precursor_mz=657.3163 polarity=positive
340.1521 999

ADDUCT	[2M+Na]+
FORMULA	C18H23NO4
FRAGMENTS	340.1521 C18H23NNaO4+
INSTRUMENT	Bruker timsTOF Pro 2
COLLISION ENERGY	40 eV
CCS	261.2
